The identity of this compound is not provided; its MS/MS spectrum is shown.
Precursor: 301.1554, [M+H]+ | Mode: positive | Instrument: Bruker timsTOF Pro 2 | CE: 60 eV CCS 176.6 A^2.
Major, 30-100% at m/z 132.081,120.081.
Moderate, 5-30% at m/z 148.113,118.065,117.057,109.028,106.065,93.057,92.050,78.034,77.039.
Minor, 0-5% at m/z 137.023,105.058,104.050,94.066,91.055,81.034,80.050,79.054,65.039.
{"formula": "C17H20N2O3", "smiles": "CC(C)C(CNC(=O)c1cc(O)cc(O)c1)c1cccnc1"}
